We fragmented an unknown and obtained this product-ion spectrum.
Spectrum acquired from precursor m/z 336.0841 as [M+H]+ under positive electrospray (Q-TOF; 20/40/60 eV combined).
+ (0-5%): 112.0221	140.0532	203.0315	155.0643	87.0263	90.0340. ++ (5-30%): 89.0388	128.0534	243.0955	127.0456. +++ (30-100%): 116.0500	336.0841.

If [M+H]+ is correct, the neutral compound is 336.0841 - 1.0073 = 335.0768 Da.
Q: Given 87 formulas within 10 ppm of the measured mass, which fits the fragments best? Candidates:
C15H17N3O2S2 +1.8 ppm, 100%
C14H19ClFNO3S +3.0 ppm, 100%
C13H22NO3PS2 -3.1 ppm, 98%
C13H19FNO4PS +3.5 ppm, 100%
C10H18ClN7S2 +4.4 ppm, 94%
Coverage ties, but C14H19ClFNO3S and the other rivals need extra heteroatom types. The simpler C15H17N3O2S2 is right (+1.8 ppm; RDBE 9).
Assigned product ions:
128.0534 C6H10NS+, loss of C9H8N2O2S
127.0456 C6H9NS+, loss of C9H9N2O2S
116.0500 C8H6N+, loss of C7H12N2O2S2
112.0221 C5H6NS+, loss of C10H12N2O2S
89.0388 C7H5+, loss of C8H13N3O2S2
Parts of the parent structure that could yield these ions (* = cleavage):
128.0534 *Cc1ncc(CC)s1
127.0456 *Cc1ncc(CC)s1
116.0500 *Cc1cccc(C#N)c1
112.0221 *c1ncc(CC)s1
It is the C15H17N3O2S2 compound drawn as CCc1cnc(CCNS(=O)(=O)Cc2cccc(C#N)c2)s1.
